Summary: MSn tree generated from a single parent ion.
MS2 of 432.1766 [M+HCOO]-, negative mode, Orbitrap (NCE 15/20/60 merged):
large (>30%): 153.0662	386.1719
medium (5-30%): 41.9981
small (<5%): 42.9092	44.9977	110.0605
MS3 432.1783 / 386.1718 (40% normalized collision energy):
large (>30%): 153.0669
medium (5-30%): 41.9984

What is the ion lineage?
C21H26N3O7-, minus CH2O2 gives C20H24N3O5-
Formula: C20H25N3O5
Smiles: C12(CCCC1)NC(=O)N(CCC(=O)NCCc1ccc3c(c1)OCCO3)C2=O
